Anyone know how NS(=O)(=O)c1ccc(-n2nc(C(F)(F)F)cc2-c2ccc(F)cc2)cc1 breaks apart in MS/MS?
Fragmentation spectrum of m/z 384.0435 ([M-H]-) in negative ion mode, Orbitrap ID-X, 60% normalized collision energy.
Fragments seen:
strong (>30%): 68.996 [CF3-]
medium (5-30%): 77.965 [NO2S-] 139.030 [C9H3N2-] 159.037 [C9H4FN2-] 229.039 [C10H5F4N2-] 251.086 253.058 280.069
